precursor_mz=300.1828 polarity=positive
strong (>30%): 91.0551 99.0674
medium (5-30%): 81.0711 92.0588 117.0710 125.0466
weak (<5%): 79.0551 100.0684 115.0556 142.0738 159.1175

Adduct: [M+H]+
Candidate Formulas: C16H21N5O (+3.1 ppm), C12H27ClFN3O2 (-6.9 ppm), C15H25NO5 (+7.5 ppm), C13H25N5OS (-8.2 ppm); 15 CHNOPSFCl formulas within 10 ppm
Formula: C16H21N5O
Precursor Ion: C16H22N5O+
Fragments: 125.0466 C4H5N4O+, 117.0710 C9H9+, 99.0674 C3H7N4+, 91.0551 C7H7+, 81.0711 C6H9+
Diagnostic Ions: 91.0551 = benzyl/tropylium
Groups: urea, benzene ring
Smiles: Cn1ncnc1NC(=O)NC(c1ccccc1)C1CCCC1
Instrument: Bruker timsTOF Pro 2
Collision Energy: 40 eV
Ccs: 170.7
